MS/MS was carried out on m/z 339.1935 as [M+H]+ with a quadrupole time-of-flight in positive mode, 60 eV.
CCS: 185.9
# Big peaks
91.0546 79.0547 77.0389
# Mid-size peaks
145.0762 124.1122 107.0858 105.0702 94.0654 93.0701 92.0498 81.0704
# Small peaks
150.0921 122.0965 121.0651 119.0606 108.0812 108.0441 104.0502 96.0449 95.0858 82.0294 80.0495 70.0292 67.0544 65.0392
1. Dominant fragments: 145.0762 C9H9N2+; 107.0858 C8H11+; 105.0702 C8H9+; 93.0701 C7H9+; 92.0498 C6H6N+; 91.0546 C7H7+; 79.0547 C6H7+; 77.0389 C6H5+
2. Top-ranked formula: C18H22N6O
3. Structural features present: urea; benzene ring; pyrrolidine
4. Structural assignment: CC(NC(=O)N1CC2CC=CCC2C1)c1nnnn1-c1ccccc1
